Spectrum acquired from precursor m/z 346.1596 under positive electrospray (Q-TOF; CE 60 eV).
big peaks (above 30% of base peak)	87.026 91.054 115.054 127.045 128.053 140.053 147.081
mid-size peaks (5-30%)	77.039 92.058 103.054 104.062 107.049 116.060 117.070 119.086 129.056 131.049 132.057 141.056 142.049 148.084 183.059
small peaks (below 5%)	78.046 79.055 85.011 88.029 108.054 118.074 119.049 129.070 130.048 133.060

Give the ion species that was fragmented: [M+H]+. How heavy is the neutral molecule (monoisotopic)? 345.1511. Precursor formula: C18H24N3O2S+. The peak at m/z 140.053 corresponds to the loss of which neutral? C11H14N2O2. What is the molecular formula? C18H23N3O2S. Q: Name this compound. 1-[2-(4,5-dimethyl-1,3-thiazol-2-yl)ethyl]-3-(4-methoxy-2,3-dihydro-1H-inden-1-yl)urea. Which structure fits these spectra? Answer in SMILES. COc1cccc2c1CCC2NC(=O)NCCc1nc(C)c(C)s1.
